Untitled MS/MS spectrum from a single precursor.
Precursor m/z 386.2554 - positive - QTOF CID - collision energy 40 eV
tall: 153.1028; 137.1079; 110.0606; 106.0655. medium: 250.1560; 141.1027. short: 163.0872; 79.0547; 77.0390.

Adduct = [M+H]+
Formula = C21H31N5O2
Smiles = C1CC(CNC(=O)N(C)Cc2ccc(C)cn2)CCN1Cc1nc(C)c(C)o1
